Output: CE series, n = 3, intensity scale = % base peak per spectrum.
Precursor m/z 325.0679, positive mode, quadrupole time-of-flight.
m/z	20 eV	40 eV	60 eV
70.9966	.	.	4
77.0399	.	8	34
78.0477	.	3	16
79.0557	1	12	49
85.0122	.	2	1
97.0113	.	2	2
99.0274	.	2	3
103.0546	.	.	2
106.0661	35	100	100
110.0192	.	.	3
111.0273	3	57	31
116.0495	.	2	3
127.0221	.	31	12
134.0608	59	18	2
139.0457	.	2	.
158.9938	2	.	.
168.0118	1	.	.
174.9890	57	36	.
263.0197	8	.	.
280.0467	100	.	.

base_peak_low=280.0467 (C13H14NO2S2+); base_peak_high=106.0661 (C7H8N+)
{"adduct": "[M+H]+", "fragments": "280.0467 C13H14NO2S2+; 174.9890 C6H7O2S2+; 134.0608 C8H8NO+; 111.0273 C6H7S+; 106.0661 C7H8N+; 79.0557 C6H7+; 78.0477 C6H6+; 77.0399 C6H5+", "formula": "C14H16N2O3S2", "smiles": "O=S(=O)(NC(C(N)=O)c1ccccc1)c1cc(C)sc1C"}
